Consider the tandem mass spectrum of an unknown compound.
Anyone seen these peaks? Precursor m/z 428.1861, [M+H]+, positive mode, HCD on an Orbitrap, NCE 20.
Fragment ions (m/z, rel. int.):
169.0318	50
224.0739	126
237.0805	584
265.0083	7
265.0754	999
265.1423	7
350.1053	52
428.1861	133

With [M+H]+ as the ion type, we get M = 428.1861 - 1.0073 = 427.1788.
Of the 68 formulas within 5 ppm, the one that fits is C20H25N7O2S (-0.5 ppm, RDBE 12).
Explained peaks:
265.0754 C11H13N4O2S+, loss of C9H13N3
237.0805 C10H13N4OS+, loss of C10H13N3O
Cleaved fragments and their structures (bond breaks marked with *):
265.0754 *C(=O)C1CCCN1c1nnc(N2CCCC2=O)s1
237.0805 *C1CCCN1c1nnc(N2CCCC2=O)s1
This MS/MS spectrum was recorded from n1nc(N2CCCC2C(=O)N2CCN(c3ccccn3)CC2)sc1N1CCCC1=O, which has the formula C20H25N7O2S.
